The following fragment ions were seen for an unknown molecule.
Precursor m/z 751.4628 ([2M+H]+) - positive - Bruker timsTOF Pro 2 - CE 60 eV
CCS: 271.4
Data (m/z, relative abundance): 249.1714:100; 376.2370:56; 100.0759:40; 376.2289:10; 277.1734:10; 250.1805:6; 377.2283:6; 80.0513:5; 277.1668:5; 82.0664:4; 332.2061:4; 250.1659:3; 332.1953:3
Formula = C19H29N5O3
Smiles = CC1OCCNC1C(=O)N1CCC(c2nccc(N3CCOCC3)n2)CC1
